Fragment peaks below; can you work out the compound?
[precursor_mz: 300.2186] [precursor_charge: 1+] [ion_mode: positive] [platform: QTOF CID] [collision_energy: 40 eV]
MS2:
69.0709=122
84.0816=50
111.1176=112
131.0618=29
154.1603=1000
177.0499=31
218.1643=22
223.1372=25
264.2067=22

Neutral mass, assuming [M+H]+: 300.2186 - 1.0073 = 299.2113 Da.
Candidate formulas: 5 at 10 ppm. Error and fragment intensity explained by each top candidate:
C17H25N5 +1.1 ppm, 84%
C14H26FN5O -2.7 ppm, 82%
C16H30ClN3 -5.0 ppm, 82%
C16H29NO4 +5.6 ppm, 82%
C11H27F2N5O2 -6.5 ppm, 0%
Chosen: C17H25N5. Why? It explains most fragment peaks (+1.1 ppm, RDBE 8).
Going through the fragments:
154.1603 C10H20N+, loss of C7H6N4
111.1176 C8H15+, loss of C9H11N5
84.0816 C5H10N+, loss of C12H16N4
69.0709 C5H9+, loss of C12H17N5
Match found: C17H25N5 / CCC1CCC(N(C)Cc2nnnn2-c2ccccc2)CC1
WARNING: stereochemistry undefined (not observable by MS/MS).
